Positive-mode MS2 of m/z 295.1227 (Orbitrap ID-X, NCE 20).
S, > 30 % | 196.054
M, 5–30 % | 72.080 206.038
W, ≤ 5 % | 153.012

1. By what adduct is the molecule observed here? [M+H]+
2. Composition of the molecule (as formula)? C13H18N4O2S
3. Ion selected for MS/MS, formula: C13H19N4O2S+
4. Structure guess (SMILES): CN(Cc1nc(=O)c2sccc2[nH]1)C(=O)C(N)CCC
